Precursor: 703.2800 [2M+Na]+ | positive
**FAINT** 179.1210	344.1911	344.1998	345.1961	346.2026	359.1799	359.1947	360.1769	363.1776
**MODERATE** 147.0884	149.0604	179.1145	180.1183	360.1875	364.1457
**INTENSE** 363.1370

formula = C16H24N2O4S
smiles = Cc1c(C(=O)NCC2(O)CCCCCC2)cccc1S(N)(=O)=O
instrument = Bruker timsTOF Pro 2
collision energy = stepped 20/40/60 eV
ccs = 259.8
